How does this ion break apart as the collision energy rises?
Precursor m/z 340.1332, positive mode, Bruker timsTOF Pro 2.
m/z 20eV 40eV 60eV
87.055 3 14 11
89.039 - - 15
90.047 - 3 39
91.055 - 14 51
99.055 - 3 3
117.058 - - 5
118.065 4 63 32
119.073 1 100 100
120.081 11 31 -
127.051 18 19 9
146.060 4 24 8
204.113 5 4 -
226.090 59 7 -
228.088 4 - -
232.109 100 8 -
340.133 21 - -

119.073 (C8H9N+) becomes the base peak at high energy, while 232.109 (C12H14N3O2+) holds that role at low energy.
Question: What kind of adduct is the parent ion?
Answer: [M+H]+
Question: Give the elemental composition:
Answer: C15H21N3O4S
Question: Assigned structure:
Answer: CC(C)S(=O)(=O)Cc1cccc(NCC(=O)N2CCNC2=O)c1
